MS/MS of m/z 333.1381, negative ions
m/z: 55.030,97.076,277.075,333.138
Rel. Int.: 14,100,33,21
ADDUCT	[M-H]-
FORMULA	C16H22N4O2S
SMILES	CCCCn1c(CNC(=O)c2ccc(OC)cc2)nnc1SC
INSTRUMENT	Orbitrap ID-X
COLLISION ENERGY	NCE 30%
